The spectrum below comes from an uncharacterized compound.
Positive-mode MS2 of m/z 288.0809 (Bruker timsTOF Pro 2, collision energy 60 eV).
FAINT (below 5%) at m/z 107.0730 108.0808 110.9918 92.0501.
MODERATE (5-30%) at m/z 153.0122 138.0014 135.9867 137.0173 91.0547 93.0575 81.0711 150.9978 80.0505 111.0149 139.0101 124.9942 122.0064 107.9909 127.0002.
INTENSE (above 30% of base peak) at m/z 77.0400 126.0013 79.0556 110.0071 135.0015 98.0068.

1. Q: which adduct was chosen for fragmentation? [M+H]+
2. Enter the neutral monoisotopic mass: 287.0728
3. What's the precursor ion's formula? C14H14N3O2S+
4. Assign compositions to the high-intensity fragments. 153.0122 C6H5N2OS+; 137.0173 C6H5N2S+; 135.9867 C6H2NOS+; 135.0015 C6H3N2S+; 93.0575 C6H7N+
5. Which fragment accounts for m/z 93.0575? C6H7N+
6. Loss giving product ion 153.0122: C8H9NO
7. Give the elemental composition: C14H13N3O2S
8. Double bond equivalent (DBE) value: 10
9. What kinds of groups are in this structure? thiophene, pyrimidine
10. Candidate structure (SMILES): O=c1c2sccc2ncn1Cc1noc2c1CCCC2
